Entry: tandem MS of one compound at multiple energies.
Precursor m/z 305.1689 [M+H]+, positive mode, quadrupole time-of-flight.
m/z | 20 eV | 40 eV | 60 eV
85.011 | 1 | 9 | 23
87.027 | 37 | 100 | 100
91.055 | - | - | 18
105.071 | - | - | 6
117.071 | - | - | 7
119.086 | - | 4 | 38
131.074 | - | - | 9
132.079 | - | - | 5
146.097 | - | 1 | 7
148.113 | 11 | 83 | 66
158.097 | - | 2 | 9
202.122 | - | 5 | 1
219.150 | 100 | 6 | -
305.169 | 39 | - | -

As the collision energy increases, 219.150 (C13H19N2O+) gives way to 87.027 (C4H7S+) as the dominant ion.
Which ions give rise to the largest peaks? 219.150 C13H19N2O+, 148.113 C10H14N+, 119.086 C9H11+, 91.055 C7H7+, 87.027 C4H7S+, 85.011 C4H5S+
Elemental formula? C17H24N2OS
Please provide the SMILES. Cc1cc(C)c(N2CCC(NC3CCSC3)C2=O)c(C)c1
